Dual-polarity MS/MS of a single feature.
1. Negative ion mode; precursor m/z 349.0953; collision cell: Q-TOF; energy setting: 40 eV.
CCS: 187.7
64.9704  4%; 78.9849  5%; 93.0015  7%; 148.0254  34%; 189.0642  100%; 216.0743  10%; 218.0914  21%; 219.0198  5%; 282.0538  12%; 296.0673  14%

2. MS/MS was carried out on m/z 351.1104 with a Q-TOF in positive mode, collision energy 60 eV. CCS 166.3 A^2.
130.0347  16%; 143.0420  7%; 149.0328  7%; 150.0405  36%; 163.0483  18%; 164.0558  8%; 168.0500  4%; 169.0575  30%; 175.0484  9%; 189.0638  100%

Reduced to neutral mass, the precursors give 350.1026 from 349.0953 as [M-H]-, 350.1031 from 351.1104 as [M+H]+.
- Give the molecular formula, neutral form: C13H17F3N4O2S
- Exercise: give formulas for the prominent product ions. from the [M+H]+ precursor, 189.0638 C8H8F3N2+, 175.0484 C7H6F3N2+, 169.0575 C8H7F2N2+, 163.0483 C6H6F3N2+, 149.0328 C5H4F3N2+
- Deduced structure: N#CCCCS(=O)(=O)NCC1CCc2nc(C(F)(F)F)cn2C1
